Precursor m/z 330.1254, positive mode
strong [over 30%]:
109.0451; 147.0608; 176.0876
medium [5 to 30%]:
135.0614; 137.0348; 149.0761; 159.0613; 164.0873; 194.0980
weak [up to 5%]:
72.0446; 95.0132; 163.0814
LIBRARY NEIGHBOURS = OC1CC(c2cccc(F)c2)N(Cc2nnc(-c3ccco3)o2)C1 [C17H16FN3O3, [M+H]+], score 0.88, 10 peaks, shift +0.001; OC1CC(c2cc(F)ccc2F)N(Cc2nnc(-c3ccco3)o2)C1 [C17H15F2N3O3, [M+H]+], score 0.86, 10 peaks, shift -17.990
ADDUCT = [M+H]+
FORMULA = C17H16FN3O3
DIAGNOSTIC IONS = 109.0451 = fluorobenzyl
SMILES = OC1CC(c2ccc(F)cc2)N(Cc2nnc(-c3ccco3)o2)C1
INSTRUMENT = Bruker timsTOF Pro 2
COLLISION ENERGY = 40 eV
CCS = 177.5
